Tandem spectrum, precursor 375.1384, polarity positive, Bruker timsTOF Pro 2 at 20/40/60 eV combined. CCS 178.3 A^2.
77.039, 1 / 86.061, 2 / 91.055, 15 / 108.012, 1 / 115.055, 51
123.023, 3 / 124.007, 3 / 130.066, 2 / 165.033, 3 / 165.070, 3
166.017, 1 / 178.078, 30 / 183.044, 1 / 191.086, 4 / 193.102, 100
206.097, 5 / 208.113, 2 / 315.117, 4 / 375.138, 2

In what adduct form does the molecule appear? [M+H]+
Formulas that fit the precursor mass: C16H21ClF2N4O2 (-2.6 ppm), C19H22N2O4S (+2.9 ppm), C16H26ClF3O2S (+4.6 ppm), C16H23F5O2S (-7.4 ppm); 114 CHNOPSFCl formulas within 10 ppm
Empirical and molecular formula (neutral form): C19H22N2O4S
Major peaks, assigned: 206.097 C15H12N+, 193.102 C15H13+, 178.078 C14H10+, 115.055 C9H7+, 91.055 C7H7+
Anything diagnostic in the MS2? 91.055 = benzyl/tropylium
Identify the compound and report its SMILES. CN(CCC(=O)O)S(=O)(=O)N1Cc2ccccc2CC1c1ccccc1
